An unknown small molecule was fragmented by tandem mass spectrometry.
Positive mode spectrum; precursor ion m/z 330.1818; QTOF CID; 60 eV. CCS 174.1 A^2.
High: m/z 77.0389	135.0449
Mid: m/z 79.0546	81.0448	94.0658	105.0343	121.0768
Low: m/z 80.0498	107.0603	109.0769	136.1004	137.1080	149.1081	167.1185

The [M+H]+ assignment implies a neutral mass of 330.1818 - 1.0073 = 329.1745 Da.
Candidate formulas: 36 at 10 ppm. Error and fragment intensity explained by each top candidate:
C11H23N9OS -0.3 ppm, 100%
C15H24FN3O4 -1.7 ppm, 100%
C18H23N3O3 +1.8 ppm, 100%
C13H24ClN7O +4.4 ppm, 100%
Coverage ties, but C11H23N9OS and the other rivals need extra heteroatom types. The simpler C18H23N3O3 is right (+1.8 ppm; RDBE 9).
Which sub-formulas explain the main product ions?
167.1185 C9H15N2O+, loss of C9H9NO2
137.1080 C8H13N2+, loss of C10H11NO3
135.0449 C8H7O2+, loss of C10H17N3O
121.0768 C7H9N2+, loss of C11H15NO3
105.0343 C7H5O+, loss of C11H19N3O2
94.0658 C6H8N+, loss of C12H16N2O3
81.0448 C4H5N2+, loss of C14H19NO3
79.0546 C6H7+, loss of C12H17N3O3
77.0389 C6H5+, loss of C12H19N3O3; phenyl
Explained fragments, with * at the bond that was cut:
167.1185 *C1CCOC1c1ccnn1CC
135.0449 *Cc1cccc2c1OCO2
81.0448 *Cn1nccc1*
Taken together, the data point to CCn1nccc1C1OCCC1CNCc1cccc2c1OCO2 (C18H23N3O3).
